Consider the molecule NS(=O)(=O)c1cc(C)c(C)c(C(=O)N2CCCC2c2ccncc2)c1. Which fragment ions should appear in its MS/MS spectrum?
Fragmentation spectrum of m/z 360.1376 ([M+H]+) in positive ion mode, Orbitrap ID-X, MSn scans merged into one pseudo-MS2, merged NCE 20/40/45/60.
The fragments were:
80.049 133 C5H6N+
93.070 107
103.054 86 C8H7+
120.081 220 C8H10N+
121.065 109
184.043 121 C8H10NO2S+
210.091 91
212.038 526 C9H10NO3S+
250.123 94 C17H16NO+
252.138 337
253.134 228 C16H17N2O+
360.137 999 C18H22N3O3S+
